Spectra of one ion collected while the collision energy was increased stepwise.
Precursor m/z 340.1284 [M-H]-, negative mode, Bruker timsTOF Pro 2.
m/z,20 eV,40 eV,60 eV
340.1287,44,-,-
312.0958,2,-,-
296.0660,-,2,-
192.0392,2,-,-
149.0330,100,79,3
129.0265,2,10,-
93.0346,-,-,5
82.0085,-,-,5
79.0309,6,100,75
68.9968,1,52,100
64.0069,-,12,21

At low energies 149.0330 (C5H4F3N2-) dominates the spectrum; 68.9968 (CF3-) does so at high energies.
FORMULA: C16H18F3N3O2
SMILES: CCOc1ccccc1C(C)NC(=O)c1cc(C(F)(F)F)nn1C
NAME: N-[1-(2-ethoxyphenyl)ethyl]-1-methyl-3-(trifluoromethyl)-1H-pyrazole-5-carboxamide
